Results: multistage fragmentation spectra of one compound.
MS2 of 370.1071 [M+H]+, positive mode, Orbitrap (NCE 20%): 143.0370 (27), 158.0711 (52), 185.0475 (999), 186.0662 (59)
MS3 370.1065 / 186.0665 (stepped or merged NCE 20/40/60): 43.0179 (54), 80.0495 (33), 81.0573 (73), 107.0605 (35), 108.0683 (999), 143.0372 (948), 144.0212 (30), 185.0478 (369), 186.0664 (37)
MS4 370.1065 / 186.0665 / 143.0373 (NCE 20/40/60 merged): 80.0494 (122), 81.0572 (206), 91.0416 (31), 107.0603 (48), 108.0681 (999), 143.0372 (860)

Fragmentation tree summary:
C18H17ClN5O2+, minus C8H9ClN2O gives C10H8N3O+, minus CH3N2 gives C9H5NO+
FORMULA	C18H16ClN5O2
SMILES	CC(=O)Nc1cc(NC(=O)Cc2cnn(-c3ccccc3)n2)ccc1Cl
